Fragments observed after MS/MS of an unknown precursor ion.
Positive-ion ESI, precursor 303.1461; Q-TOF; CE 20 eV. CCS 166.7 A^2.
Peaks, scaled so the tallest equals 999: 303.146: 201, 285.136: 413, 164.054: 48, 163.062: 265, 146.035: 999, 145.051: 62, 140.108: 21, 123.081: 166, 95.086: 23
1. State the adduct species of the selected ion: [M+H]+
2. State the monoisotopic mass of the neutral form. 302.1379
3. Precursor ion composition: C15H19N4O3+
4. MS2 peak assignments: 285.136 C15H17N4O2+; 163.062 C7H7N4O+; 146.035 C7H4N3O+; 145.051 C7H5N4+; 123.081 C8H11O+
5. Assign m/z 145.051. C7H5N4+
6. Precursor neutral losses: H2O (water) to 285.136
7. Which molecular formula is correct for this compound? C15H18N4O3
8. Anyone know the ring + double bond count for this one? 9
9. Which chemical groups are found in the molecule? carboxylic acid, amide, pyrazole, pyrimidine
10. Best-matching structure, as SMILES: O=C(O)C1CCCCC1(C)NC(=O)c1cnn2cccnc12
